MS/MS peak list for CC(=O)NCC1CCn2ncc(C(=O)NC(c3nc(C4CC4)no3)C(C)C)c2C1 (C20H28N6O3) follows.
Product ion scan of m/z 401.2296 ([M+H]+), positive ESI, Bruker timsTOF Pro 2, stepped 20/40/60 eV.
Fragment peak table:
[[401.231,6] [C20H29N6O3+] [220.109,100] [C11H14N3O2+] [202.098,40] [C11H12N3O+] [173.072,2] [C10H9N2O+] [161.072,20] [C9H9N2O+] [145.077,3] [C9H9N2+]]
CCS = 200.4
